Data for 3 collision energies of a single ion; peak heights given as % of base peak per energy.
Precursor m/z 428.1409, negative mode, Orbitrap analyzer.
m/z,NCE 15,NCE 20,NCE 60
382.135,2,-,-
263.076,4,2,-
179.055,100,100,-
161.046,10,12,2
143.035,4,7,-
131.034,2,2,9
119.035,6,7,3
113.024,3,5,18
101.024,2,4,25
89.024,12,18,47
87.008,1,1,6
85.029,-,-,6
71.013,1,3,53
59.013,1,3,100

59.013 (C2H3O2-) becomes the base peak at high energy, while 179.055 (C6H11O6-) holds that role at low energy.
Adduct	[M+HCOO]-
Fragments	179.055 C6H11O6-; 161.046 C6H9O5-; 113.024 C5H5O3-; 101.024 C4H5O3-; 89.024 C3H5O3-; 71.013 C3H3O2-; 59.013 C2H3O2-
Formula	C14H25NO11
Class	Organic oxygen compounds > Organooxygen compounds
Name	N-acetyllactosamine
Smiles	CC(=O)NC1C(O)OC(CO)C(OC2OC(CO)C(O)C(O)C2O)C1O
